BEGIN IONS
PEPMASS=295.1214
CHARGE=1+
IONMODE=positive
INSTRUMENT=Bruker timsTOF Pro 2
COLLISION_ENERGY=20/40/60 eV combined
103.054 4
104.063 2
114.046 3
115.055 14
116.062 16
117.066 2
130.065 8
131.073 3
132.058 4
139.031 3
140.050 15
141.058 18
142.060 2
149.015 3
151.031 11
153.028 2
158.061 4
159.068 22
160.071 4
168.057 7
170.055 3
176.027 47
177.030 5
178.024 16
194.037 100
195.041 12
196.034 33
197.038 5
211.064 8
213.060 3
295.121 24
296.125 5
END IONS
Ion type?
[M+H]+
Empirical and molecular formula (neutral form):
C15H19ClN2O2
SMILES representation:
O=C(NC1CCOCC1)N1CCc2ccc(Cl)cc2C1
